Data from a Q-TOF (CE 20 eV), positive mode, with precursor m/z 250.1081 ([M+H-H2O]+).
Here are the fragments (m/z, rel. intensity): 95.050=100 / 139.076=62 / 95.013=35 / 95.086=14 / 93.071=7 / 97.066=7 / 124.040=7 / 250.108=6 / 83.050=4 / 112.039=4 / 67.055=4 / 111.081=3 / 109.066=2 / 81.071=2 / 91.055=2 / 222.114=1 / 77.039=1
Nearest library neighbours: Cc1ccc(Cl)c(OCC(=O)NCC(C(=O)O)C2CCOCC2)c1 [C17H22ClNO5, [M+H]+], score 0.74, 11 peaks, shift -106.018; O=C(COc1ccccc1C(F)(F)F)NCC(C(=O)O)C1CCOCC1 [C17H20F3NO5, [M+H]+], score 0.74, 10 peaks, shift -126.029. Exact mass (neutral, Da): 267.1107. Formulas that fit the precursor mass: C13H17NO5 (+2.7 ppm), C11H22FNOS2 (-4.9 ppm), C7H18N5O4P (+6.5 ppm); 15 CHNOPSFCl formulas within 10 ppm. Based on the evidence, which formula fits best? C13H17NO5. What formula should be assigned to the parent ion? C13H16NO4+. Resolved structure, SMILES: O=C(NCC(C(=O)O)C1CCOCC1)c1ccoc1.
